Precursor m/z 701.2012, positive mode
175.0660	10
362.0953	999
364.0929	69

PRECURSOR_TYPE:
[2M+Na]+
What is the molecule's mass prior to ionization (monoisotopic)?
339.1053
Proposed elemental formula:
C15H18FN3O3S
Instrument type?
Bruker timsTOF Pro 2
Which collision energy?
20/40/60 eV combined
Collision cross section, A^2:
247.4
